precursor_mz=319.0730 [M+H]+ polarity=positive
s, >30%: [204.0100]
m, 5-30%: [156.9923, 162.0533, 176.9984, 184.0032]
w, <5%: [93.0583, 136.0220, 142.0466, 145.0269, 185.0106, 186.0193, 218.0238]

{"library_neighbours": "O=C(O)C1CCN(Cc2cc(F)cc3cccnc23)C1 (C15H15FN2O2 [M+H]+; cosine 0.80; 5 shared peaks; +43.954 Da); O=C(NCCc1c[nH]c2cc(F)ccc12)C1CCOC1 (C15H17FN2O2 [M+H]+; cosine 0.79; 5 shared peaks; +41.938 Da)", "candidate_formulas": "C13H13F3N2O2S (+2.3 ppm), C8H20ClN4O3PS (-7.9 ppm), C13H11ClN6O2 (+7.9 ppm), C10H9F3N6O3 (-9.7 ppm); 81 CHNOPSFCl formulas within 10 ppm", "formula": "C13H13F3N2O2S", "fragments": "204.0100 C8H5F3NS+, 184.0032 C8H4F2NS+, 176.9984 C7H4F3S+, 162.0533 C7H7F3N+, 156.9923 C7H3F2S+", "groups": "amide; methoxy; nitrile; thioether; benzene ring; trifluoromethyl", "smiles": "COCC(=O)Nc1cc(C(F)(F)F)ccc1SCCC#N", "instrument": "Bruker timsTOF Pro 2", "collision_energy": "60 eV", "ccs": "167.1"}
